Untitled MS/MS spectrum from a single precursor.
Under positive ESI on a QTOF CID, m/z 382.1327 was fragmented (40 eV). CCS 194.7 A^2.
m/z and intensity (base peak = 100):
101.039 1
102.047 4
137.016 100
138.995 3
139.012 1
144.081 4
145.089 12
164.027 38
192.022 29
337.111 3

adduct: [M+H]+
fragments: 192.022 C10H7ClNO+; 164.027 C9H7ClN+; 145.089 C10H11N+; 144.081 C10H10N+; 102.047 C8H6+
formula: C21H20ClN3O2
rdbe: 13
smiles: NC(=O)C1(c2ccccc2)CCN(Cc2coc(-c3ccc(Cl)cc3)n2)C1
